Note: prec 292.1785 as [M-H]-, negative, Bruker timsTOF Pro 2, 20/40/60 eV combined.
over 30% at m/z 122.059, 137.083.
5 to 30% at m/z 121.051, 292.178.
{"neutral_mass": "293.1852", "precursor_ion": "C14H22N5O2-", "formula": "C14H23N5O2", "name": "1-[2-(dimethylamino)pyrimidin-5-yl]-3-{[1-(methoxymethyl)cyclobutyl]methyl}urea", "smiles": "n1cc(NC(=O)NCC2(COC)CCC2)cnc1N(C)C"}
